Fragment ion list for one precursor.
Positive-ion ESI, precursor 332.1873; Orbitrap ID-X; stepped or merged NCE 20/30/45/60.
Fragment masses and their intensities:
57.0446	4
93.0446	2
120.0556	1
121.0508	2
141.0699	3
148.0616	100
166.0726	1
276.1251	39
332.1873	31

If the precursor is [M+H]+, then M = 332.1873 - 1.0073 = 331.1800 Da.
There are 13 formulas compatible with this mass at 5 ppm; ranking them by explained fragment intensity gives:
C17H22FN5O -2.5 ppm, 100%
C20H21N5 +1.0 ppm, 99%
C9H24ClF2N9 -3.3 ppm, 31%
C12H22F5N5 +1.5 ppm, 28%
Tie-break: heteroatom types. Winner C20H21N5 (+1.0 ppm, RDBE 13); runner-up C17H22FN5O needs more element kinds.
Product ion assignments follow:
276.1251 C16H14N5+, loss of butene (C4H8)
148.0616 C6H6N5+, loss of C14H16
Based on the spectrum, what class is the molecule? Benzenoids / Naphthalenes
Assigned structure CC(C)(C)n1nc(Cc2cccc3ccccc23)c2c(N)ncnc21; molecular formula C20H21N5.
